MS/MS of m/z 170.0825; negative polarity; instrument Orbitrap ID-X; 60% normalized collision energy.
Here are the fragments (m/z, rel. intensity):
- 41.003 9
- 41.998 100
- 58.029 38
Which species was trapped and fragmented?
[M-H]-
Anyone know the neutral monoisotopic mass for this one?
171.0895
Best-matching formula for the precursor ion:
C8H12NO3-
Major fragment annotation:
58.029 C2H4NO-; 41.998 CNO-; 41.003 C2HO-
Composition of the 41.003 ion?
C2HO-
Lost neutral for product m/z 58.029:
C6H8O2
Any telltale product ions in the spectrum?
41.998 = cyanate
What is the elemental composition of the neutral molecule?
C8H13NO3
Rings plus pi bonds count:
3
Annotated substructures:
carboxylic acid; lactam
Structure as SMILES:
C1CCCC(CC(=O)O)NC1=O
Compound:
2-(7-oxoazepan-2-yl)acetic acid
